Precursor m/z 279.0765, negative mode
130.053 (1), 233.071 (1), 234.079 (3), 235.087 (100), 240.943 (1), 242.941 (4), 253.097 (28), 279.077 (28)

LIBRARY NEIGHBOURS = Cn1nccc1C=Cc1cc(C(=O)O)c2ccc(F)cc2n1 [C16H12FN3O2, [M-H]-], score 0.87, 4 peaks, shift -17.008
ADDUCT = [M-H]-
NEUTRAL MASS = 280.0848
FORMULA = C16H12N2O3
FRAGMENTS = 235.087 C15H11N2O-
SMILES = Cc1ccc(-c2noc(-c3ccc(C(=O)O)cc3)n2)cc1
INSTRUMENT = Orbitrap ID-X
COLLISION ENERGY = NCE 20%
